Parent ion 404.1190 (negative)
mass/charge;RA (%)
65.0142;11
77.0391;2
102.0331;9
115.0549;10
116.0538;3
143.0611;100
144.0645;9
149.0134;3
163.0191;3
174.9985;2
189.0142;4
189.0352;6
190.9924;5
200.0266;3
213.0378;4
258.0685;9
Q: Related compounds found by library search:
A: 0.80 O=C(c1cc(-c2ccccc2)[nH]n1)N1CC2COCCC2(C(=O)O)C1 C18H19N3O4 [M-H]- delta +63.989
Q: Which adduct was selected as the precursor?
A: [M-H]-
Q: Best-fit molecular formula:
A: C21H19N5O2S
Q: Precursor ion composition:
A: C21H18N5O2S-
Q: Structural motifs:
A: amide; benzene ring; morpholine; pyrazole; thiazole
Q: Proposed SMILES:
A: O=C(Nc1ccc2nc(N3CCOCC3)sc2c1)c1cc(-c2ccccc2)[nH]n1
Q: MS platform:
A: Bruker timsTOF Pro 2
Q: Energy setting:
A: 60 eV
Q: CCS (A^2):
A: 211.7
